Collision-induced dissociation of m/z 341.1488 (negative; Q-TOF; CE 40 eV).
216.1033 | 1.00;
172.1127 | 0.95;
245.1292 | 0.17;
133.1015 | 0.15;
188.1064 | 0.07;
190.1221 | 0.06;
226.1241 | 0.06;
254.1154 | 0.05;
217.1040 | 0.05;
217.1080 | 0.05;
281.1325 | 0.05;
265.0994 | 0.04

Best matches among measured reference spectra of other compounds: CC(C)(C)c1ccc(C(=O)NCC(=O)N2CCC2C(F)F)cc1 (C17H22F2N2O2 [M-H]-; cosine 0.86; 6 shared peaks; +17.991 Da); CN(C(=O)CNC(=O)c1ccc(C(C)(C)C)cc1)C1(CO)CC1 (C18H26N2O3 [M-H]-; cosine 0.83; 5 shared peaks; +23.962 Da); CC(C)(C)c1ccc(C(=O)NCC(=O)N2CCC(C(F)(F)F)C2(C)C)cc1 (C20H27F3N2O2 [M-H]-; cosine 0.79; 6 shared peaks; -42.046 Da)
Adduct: [M-H]-
Which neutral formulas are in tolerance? C12H27N2O7P (+1.4 ppm), C17H21F3N2O2 (+1.6 ppm), C14H22F4N2O3 (-1.7 ppm), C14H23ClN6O2 (-3.0 ppm), C11H24ClFN6O3 (-6.3 ppm); 55 CHNOPSFCl formulas within 10 ppm
Neutral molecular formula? C17H21F3N2O2
Deduce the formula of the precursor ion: C17H20F3N2O2-
Rings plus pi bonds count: 7
SMILES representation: CC(C)(C)c1ccc(C(=O)NCC(=O)N2CC(C(F)(F)F)C2)cc1
